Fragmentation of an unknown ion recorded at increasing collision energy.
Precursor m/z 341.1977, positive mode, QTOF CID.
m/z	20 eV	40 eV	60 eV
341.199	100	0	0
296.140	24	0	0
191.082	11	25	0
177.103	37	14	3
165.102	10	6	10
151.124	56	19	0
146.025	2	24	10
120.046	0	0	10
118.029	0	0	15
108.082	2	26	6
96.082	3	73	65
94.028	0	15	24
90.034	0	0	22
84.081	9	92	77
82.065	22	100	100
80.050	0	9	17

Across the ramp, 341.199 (C19H25N4O2+) is the base peak at the low end and 82.065 (C5H8N+) at the high end.
Adduct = [M+H]+
Fragments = 296.140 C17H18N3O2+, 191.082 C10H11N2O2+, 177.103 C10H13N2O+, 151.124 C9H15N2+, 146.025 C8H4NO2+, 120.046 C7H6NO+, 118.029 C7H4NO+, 108.082 C7H10N+
Formula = C19H24N4O2
Smiles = CN(C)C(=O)c1cccc(NC(=O)c2cccn2C2CCNCC2)c1
